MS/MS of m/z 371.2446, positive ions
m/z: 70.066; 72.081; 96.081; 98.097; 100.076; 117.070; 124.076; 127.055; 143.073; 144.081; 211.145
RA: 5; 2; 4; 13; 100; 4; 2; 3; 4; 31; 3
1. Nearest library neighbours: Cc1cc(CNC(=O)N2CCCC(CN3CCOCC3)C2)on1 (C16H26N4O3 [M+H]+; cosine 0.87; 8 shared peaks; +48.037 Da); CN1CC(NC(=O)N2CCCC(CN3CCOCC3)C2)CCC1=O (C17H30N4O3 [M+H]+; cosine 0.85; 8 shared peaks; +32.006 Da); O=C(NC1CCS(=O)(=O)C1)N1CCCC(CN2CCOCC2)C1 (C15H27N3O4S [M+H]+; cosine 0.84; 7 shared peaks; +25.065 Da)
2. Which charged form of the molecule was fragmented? [M+H]+
3. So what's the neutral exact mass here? 370.2369
4. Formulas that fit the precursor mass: C21H30N4O2 (+1.2 ppm), C18H31FN4O3 (-1.9 ppm), C11H28F2N10O2 (+2.3 ppm), C16H36FN2O4P (-6.3 ppm), C14H35N4O5P (+7.6 ppm); 36 CHNOPSFCl formulas within 10 ppm
5. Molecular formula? C21H30N4O2
6. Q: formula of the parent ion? C21H31N4O2+
7. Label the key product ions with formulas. 144.081 C10H10N+; 100.076 C5H10NO+; 98.097 C6H12N+
8. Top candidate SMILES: O=C(NCCc1c[nH]c2ccccc12)N1CCCC(CN2CCOCC2)C1
9. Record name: N-[2-(1H-indol-3-yl)ethyl]-3-[(morpholin-4-yl)methyl]piperidine-1-carboxamide
10. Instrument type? Bruker timsTOF Pro 2
11. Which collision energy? 60 eV
12. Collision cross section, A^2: 180.8
